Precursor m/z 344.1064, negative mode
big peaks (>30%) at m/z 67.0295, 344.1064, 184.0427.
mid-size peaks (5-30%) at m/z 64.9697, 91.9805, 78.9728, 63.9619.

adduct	[M-H]-
formula	C17H19N3O3S
rdbe	10
smiles	Cc1cccc(CS(=O)(=O)NCC(c2ccco2)n2cccn2)c1
instrument	Orbitrap ID-X
collision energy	NCE 20/30/60 merged
